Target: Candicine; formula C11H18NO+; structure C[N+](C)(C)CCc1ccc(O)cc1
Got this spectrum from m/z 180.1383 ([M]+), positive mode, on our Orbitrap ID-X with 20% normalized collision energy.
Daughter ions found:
(121.0644 | 100) C8H9O+
(180.1382 | 53) C11H18NO+
(60.0804 | 24) C3H10N+
